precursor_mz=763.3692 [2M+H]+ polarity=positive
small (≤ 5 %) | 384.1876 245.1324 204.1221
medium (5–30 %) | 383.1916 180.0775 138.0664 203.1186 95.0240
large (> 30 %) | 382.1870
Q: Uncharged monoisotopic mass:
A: 381.1801
Q: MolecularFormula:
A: C20H23N5O3
Q: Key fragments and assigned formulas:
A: 382.1870 C20H24N5O3+; 203.1186 C12H15N2O+; 180.0775 C8H10N3O2+; 138.0664 C6H8N3O+; 95.0240 C4H3N2O+
Q: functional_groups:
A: amide, methoxy, benzene ring, morpholine, pyrazole
Q: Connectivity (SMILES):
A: COc1cccc(-n2nc(C)c(C3COCCN3C(=O)c3cc[nH]n3)c2C)c1
Q: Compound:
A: 3-[1-(3-methoxyphenyl)-3,5-dimethyl-1H-pyrazol-4-yl]-4-(1H-pyrazole-3-carbonyl)morpholine
Q: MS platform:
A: Bruker timsTOF Pro 2
Q: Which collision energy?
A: 20/40/60 eV combined
Q: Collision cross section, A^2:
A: 273.8
